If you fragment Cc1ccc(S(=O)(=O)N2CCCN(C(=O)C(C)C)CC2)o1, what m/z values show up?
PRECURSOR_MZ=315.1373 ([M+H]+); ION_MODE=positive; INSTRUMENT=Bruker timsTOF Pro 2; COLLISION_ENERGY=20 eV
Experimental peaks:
71.049 [2] <C4H7O+>
81.033 [3] <C5H5O+>
163.054 [22]
181.134 [4]
199.090 [3] <C9H15N2OS+>
217.101 [4] <C9H17N2O2S+>
245.096 [100] <C10H17N2O3S+>
247.094 [7]
251.176 [3]
315.137 [36] <C14H23N2O4S+>
